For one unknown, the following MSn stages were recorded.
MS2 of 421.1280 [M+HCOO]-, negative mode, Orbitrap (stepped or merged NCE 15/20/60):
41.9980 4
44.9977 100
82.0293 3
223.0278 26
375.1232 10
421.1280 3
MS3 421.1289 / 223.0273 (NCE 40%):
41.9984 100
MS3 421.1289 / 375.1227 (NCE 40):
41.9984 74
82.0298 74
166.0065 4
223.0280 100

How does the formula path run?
C19H22ClN4O5-, minus C9H14N2O3 gives C10H8ClN2O2-
C19H22ClN4O5-, minus CH2O2 gives C18H20ClN4O3-
Q: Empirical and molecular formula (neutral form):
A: C18H21ClN4O3
Q: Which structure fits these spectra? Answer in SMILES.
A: C(NC(=O)NCC(=O)N1CCCC1c1cc(C)on1)c1ccc(Cl)cc1
